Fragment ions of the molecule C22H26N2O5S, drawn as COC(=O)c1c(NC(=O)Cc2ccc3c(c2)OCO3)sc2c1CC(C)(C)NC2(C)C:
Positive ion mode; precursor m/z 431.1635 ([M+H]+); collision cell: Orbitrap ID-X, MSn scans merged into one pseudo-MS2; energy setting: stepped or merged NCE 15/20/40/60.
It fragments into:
m/z, INTENSITY, ion
58.065, 0.35, C3H8N+
91.054, 0.04, C7H7+
93.070, 0.02, C7H9+
97.010, 0.02, C5H5S+
118.065, 0.04, C8H8N+
125.042, 0.05, 
135.044, 0.33, C8H7O2+
152.016, 0.06, C7H6NOS+
152.053, 0.02, C8H10NS+
153.037, 0.02, C8H9OS+
180.048, 0.74, C9H10NOS+
198.058, 0.85, C9H12NO2S+
212.074, 1.00, C10H14NO2S+
374.105, 0.45, C19H20NO5S+
431.163, 0.04, C22H27N2O5S+
